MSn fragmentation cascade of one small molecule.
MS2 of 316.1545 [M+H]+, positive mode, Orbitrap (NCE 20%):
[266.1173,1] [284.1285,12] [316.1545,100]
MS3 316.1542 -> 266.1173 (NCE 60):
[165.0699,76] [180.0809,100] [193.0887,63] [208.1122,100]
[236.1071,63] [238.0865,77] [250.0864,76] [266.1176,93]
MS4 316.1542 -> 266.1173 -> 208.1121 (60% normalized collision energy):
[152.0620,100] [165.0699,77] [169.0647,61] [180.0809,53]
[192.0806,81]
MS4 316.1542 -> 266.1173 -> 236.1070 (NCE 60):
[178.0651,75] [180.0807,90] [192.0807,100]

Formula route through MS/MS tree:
C18H22NO4+ -(CH6O2)-> C17H16NO2+ -(C2H2O2)-> C15H14N+
C18H22NO4+ -(CH6O2)-> C17H16NO2+ -(CH2O)-> C16H14NO+
Molecular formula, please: C18H21NO4. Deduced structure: COC1=CC23CCCN2CCc2cc4c(cc2C3C1O)OCO4. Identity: Cephalotaxine.
